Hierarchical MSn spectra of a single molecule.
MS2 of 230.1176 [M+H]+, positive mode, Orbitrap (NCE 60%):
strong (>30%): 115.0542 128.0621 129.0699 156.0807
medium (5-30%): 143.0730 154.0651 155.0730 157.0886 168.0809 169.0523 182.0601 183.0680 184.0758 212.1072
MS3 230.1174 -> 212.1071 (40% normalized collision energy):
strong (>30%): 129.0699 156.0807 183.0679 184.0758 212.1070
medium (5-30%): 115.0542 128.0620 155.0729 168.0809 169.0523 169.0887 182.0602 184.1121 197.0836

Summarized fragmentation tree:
C14H16NO2+ -(H2O)-> C14H14NO+
FORMULA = C14H15NO2
SMILES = CCn1cc(-c2ccccc2)c(C(=O)O)c1C
